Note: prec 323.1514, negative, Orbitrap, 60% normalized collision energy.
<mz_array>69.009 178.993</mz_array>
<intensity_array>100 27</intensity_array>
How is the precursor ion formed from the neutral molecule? [M-H]-. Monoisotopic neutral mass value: 324.1586. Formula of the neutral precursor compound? C18H20N4O2. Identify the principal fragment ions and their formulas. 69.009 C2HN2O-. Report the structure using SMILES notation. Cc1cccc2c(CC(=O)N3CCCCC3c3ncon3)c[nH]c12. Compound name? 2-(7-methyl-1H-indol-3-yl)-1-[2-(1,2,4-oxadiazol-3-yl)piperidin-1-yl]ethan-1-one.
